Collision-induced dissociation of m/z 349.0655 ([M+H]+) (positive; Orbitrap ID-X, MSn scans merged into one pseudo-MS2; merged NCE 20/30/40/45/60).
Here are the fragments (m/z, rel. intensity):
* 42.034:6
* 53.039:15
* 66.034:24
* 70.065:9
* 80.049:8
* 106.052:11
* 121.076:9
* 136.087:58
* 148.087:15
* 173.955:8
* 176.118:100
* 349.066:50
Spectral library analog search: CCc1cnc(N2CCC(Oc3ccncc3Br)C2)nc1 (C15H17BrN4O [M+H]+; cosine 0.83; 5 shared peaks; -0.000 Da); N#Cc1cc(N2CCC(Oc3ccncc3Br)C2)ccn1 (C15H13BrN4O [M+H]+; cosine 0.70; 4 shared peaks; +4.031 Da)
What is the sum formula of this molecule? C15H17BrN4O
Product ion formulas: 176.118 C10H14N3+; 148.087 C8H10N3+; 136.087 C7H10N3+; 121.076 C7H9N2+; 106.052 C6H6N2+; 70.065 C4H8N+; 66.034 C4H4N+; 53.039 C4H5+
What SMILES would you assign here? Cc1ncnc(N2CCC(Oc3ccncc3Br)C2)c1C
Molecule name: 4-{3-[(3-bromopyridin-4-yl)oxy]pyrrolidin-1-yl}-5,6-dimethylpyrimidine
